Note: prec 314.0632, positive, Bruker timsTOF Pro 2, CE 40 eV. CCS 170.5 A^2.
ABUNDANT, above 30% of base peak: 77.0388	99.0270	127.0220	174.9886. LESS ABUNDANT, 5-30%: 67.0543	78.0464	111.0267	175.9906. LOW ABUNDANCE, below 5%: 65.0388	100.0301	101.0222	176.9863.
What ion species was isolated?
[M+H]+
Formula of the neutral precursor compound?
C12H15N3O3S2
Annotation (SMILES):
CCc1ccc(S(=O)(=O)NCc2nc(C3CC3)no2)s1
